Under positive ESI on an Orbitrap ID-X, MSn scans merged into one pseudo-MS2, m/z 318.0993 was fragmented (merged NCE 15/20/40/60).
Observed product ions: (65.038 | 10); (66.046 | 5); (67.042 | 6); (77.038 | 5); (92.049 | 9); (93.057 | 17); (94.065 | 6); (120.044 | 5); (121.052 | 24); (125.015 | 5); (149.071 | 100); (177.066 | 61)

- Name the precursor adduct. [M+H]+
- Chemical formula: C16H16ClN3O2
- Putative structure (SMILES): O=C(Cn1nc(C2CC2)ccc1=O)NCc1ccc(Cl)cc1
